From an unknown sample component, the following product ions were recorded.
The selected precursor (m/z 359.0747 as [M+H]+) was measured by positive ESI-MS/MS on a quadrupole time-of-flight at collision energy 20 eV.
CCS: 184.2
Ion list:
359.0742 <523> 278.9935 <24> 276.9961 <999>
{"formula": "C14H16ClFN4O2S", "name": "3-chloro-N-(1-cyclohexyl-1H-1,2,4-triazol-3-yl)-5-fluorobenzene-1-sulfonamide", "smiles": "Clc1cc(F)cc(S(=O)(=O)Nc2ncn(C3CCCCC3)n2)c1"}
